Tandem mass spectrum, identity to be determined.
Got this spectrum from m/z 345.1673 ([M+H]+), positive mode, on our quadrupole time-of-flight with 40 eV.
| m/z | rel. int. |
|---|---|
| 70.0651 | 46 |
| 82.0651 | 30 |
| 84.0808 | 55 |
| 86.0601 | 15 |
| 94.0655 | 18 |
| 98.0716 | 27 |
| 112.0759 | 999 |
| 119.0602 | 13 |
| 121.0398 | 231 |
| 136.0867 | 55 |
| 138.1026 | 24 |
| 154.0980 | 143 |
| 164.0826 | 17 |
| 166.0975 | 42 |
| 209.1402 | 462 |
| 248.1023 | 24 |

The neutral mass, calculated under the [M+H]+ assumption, is 345.1673 - 1.0073 = 344.1600 Da.
Within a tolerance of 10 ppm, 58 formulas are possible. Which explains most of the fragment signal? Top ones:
C16H20N6O3 +1.0 ppm, 100%
C16H28N2O2S2 +2.3 ppm, 100%
C11H21ClN10O +3.5 ppm, 100%
C15H24N2O7 +4.9 ppm, 100%
NOTE: C16H20N6O3 and C15H24N2O7 tie on coverage -> reporting C16H20N6O3 (+1.0 ppm, RDBE 10)
Consistent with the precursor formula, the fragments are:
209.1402 C10H17N4O+, loss of C6H4N2O2
166.0975 C8H12N3O+, loss of C8H9N3O2
154.0980 C7H12N3O+, loss of C9H9N3O2
136.0867 C7H10N3+, loss of C9H11N3O3
121.0398 C6H5N2O+, loss of C10H16N4O2
112.0759 C6H10NO+, loss of C10H11N5O2
84.0808 C5H10N+, loss of C11H11N5O3
82.0651 C5H8N+, loss of C11H13N5O3
70.0651 C4H8N+, loss of C12H13N5O3
Annotated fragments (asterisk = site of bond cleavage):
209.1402 *CN1CCOC(Cn2nc(C)nc2C)C1
136.0867 *CC(*)Cn1nc(C)nc1C
112.0759 *CC1CN(C*)CCO1
Solution: 2-[(3,5-dimethyl-1H-1,2,4-triazol-1-yl)methyl]-4-{[3-(furan-3-yl)-1,2,4-oxadiazol-5-yl]methyl}morpholine (C16H20N6O3), SMILES Cc1nc(C)n(CC2CN(Cc3nc(-c4ccoc4)no3)CCO2)n1.
